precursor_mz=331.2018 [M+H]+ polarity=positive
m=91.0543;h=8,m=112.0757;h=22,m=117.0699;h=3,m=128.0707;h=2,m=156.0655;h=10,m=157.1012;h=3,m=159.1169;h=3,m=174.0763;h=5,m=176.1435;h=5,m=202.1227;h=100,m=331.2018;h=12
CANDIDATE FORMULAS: C19H26N2O3 (+0.5 ppm), C16H30ClF3O (+2.4 ppm), C15H30F3O2P (+2.9 ppm), C17H31O4P (-4.5 ppm); 16 CHNOPSFCl formulas within 5 ppm
FORMULA: C19H26N2O3
GROUPS: carboxylic acid; urea; benzene ring; piperidine
SMILES: O=C(O)C1CCN(C(=O)N2CCC(Cc3ccccc3)CC2)CC1
INSTRUMENT: Orbitrap ID-X
COLLISION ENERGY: 20% (normalized)
